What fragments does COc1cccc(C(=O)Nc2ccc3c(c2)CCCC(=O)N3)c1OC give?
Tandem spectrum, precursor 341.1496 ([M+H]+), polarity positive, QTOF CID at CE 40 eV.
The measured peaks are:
<peaks>
283.108; I=0.031 "C16H15N2O3+"
177.103; I=0.160 "C10H13N2O+"
176.095; I=0.043 "C10H12N2O+"
165.055; I=1.000 "C9H9O3+"
162.092; I=0.044 "C10H12NO+"
159.092; I=0.096 "C10H11N2+"
150.032; I=0.100
149.024; I=0.053 "C8H5O3+"
144.081; I=0.029 "C10H10N+"
122.037; I=0.206 "C7H6O2+"
121.029; I=0.044 "C7H5O2+"
77.039; I=0.025 "C6H5+"
</peaks>
CCS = 191.7
